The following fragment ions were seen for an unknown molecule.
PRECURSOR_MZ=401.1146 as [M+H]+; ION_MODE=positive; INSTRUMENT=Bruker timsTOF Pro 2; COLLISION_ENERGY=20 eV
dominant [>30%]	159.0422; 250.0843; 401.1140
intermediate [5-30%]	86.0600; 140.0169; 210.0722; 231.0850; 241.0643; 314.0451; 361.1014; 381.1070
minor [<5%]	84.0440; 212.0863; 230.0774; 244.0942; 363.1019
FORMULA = C18H19F3N2O3S
SMILES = O=S(=O)(c1cccc(NCc2ccccc2C(F)(F)F)c1)N1CCOCC1
